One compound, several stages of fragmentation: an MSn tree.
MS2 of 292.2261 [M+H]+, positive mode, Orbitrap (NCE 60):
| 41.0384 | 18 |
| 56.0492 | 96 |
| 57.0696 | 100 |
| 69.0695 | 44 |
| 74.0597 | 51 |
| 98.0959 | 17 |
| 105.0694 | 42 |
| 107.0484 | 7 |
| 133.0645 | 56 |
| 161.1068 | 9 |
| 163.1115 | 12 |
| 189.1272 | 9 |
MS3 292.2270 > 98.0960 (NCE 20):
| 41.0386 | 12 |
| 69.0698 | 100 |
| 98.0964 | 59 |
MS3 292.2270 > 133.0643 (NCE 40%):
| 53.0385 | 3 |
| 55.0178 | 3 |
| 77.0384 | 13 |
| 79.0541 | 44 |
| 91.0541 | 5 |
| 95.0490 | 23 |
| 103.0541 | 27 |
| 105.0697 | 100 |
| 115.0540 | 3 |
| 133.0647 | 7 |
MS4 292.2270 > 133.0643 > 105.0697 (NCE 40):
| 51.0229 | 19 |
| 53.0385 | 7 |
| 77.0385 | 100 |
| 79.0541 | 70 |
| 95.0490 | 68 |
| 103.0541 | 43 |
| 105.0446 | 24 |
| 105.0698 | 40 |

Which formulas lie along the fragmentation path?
C18H30NO2+ -(C12H18O2)-> C6H12N+
C18H30NO2+ -(C9H21NO)-> C9H9O+ -(CO)-> C8H9+
- Identify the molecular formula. C18H29NO2
- Any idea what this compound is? 1-(4-tert-butylphenoxy)-3-(cyclopentylamino)propan-2-ol
- Any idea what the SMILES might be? CC(C)(C)c1ccc(OCC(O)CNC2CCCC2)cc1
